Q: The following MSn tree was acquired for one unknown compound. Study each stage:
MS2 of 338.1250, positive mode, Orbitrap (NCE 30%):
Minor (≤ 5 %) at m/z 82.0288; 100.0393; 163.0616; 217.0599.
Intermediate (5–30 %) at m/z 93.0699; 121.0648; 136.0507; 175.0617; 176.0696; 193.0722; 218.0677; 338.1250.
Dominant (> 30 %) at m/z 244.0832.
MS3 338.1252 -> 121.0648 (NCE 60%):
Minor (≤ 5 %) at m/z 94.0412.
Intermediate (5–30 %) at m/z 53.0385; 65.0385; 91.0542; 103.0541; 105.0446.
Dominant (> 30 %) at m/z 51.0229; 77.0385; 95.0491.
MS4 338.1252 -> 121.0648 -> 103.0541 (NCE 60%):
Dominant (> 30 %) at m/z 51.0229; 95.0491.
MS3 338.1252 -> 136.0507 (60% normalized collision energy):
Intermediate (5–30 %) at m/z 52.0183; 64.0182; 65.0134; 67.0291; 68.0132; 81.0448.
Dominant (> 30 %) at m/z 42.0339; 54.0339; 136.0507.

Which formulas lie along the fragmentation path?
C17H16N5O3+ -(C9H7N5O2)-> C8H9O+ -(H2O)-> C8H7+
ADDUCT	[M+H]+
FORMULA	C17H15N5O3
SMILES	O=c1c2cnn(CCOc3ccccc3)c2ncn1Cc1ccon1
